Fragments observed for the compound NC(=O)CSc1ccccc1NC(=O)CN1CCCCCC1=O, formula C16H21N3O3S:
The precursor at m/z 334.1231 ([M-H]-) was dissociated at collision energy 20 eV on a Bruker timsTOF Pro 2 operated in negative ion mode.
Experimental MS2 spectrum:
124.0233 11
164.0181 8
181.0419 2
211.1070 2
260.1412 4
273.1064 23
277.1018 8
291.1174 50
317.0958 6
334.1241 100
CCS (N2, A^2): 177.5
